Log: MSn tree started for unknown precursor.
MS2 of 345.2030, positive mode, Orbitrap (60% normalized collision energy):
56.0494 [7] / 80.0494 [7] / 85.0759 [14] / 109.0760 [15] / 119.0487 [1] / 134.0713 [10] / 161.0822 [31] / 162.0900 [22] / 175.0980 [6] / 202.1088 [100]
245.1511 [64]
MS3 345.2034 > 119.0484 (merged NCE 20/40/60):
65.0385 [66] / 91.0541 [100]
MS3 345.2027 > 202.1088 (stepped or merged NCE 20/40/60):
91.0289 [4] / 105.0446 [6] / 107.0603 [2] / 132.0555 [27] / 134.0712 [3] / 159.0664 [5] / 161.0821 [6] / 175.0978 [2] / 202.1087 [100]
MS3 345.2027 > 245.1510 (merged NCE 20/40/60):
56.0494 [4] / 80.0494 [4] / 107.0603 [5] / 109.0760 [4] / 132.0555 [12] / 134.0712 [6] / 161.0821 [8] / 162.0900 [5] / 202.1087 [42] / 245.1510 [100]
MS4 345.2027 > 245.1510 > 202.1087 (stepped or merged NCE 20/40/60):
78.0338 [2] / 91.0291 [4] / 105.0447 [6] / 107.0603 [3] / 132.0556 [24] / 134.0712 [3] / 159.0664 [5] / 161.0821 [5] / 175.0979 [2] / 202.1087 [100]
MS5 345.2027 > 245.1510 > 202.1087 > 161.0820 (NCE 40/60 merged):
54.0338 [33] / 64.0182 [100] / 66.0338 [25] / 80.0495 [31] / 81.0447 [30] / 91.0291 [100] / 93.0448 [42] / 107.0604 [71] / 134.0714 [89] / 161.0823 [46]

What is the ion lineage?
C17H25N6O2+ -(C7H13NO2)-> C10H12N5+
C17H25N6O2+ -(C5H8O2)-> C12H17N6+ -(C2H5N)-> C10H12N5+ -(C2H3N)-> C8H9N4+
ADDUCT: [M+H]+
FORMULA: C17H24N6O2
SMILES: c1c(-c2cncc(N3CCN(C(=O)OC(C)(C)C)CC3)n2)cnn1C
